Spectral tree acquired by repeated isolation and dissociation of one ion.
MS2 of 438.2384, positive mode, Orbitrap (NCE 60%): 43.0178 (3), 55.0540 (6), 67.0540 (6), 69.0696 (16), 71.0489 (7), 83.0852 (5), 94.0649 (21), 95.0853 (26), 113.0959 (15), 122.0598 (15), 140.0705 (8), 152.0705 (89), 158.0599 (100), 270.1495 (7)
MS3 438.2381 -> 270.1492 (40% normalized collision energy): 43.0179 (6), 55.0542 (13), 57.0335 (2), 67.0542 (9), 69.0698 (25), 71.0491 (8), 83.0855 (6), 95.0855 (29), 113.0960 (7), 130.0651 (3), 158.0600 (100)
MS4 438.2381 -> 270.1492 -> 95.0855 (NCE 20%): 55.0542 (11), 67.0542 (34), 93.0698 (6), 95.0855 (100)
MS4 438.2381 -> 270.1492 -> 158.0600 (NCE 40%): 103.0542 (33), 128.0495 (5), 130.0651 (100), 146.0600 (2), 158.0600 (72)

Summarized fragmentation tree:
C25H32N3O4+ -(C8H12N2O2)-> C17H20NO2+ -(C10H9NO2)-> C7H11+
C25H32N3O4+ -(C8H12N2O2)-> C17H20NO2+ -(C7H12O)-> C10H8NO+
Precursor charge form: [M+H]+. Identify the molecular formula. C25H31N3O4. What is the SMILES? c12ccccc1c(C(=O)NCc1c(OC)cc(C)[nH]c1=O)c(C)n2C(C)C1CCOCC1.
